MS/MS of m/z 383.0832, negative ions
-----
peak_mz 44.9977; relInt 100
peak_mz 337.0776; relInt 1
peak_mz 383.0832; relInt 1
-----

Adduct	[M+HCOO]-
Candidate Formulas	C16H19ClN2O2S (-1.7 ppm), C9H18F4N4OS2 (-2.4 ppm), C10H19F4N2O2PS (+2.7 ppm), C17H20ClO3P (+3.4 ppm); 53 CHNOPSFCl formulas within 5 ppm
Formula	C16H19ClN2O2S
Rdbe	8
Smiles	COC(C)(CNC(=O)NCc1cccs1)c1cccc(Cl)c1
Instrument	Orbitrap ID-X
Collision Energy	NCE 15/20/60 merged
